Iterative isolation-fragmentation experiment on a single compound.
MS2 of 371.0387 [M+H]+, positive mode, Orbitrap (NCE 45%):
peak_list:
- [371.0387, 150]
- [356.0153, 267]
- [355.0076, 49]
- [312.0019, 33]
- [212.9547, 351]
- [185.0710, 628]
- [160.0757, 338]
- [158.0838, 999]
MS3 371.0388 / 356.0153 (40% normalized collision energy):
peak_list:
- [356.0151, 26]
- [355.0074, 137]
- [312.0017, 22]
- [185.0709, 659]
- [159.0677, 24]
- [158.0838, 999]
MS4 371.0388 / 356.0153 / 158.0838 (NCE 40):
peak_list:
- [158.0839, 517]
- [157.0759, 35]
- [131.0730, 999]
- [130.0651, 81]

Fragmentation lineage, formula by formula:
C18H16BrN2O2+, minus CH3 gives C17H13BrN2O2+, minus C7H3BrO2 gives C10H10N2+
Formula	C18H15BrN2O2
Smiles	COc1ccc(Br)cc1C(=O)Nc1cccc2nc(C)ccc12
